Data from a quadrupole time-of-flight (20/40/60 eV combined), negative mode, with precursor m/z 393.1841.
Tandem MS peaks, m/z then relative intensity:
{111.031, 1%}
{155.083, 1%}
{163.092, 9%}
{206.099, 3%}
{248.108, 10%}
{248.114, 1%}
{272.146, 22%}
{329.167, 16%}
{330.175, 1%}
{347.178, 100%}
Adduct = [M+HCOO]-
Candidate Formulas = C19H25FN2O3 (+2.8 ppm), C11H24N8O5 (-3.1 ppm), C13H27F3N2O5 (-3.8 ppm); 41 CHNOPSFCl formulas within 10 ppm
Formula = C19H25FN2O3
Fragments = 347.178 C19H24FN2O3-, 329.167 C19H22FN2O2-, 272.146 C17H19FNO-, 206.099 C12H13FNO-, 163.092 C11H12F-
Neutral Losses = CH2O2 (formic acid from the adduct) to 347.178
Smiles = C(C)(C)=CCc1cc(C(=O)N2CC(O)C(CC(=O)NC)C2)ccc1F
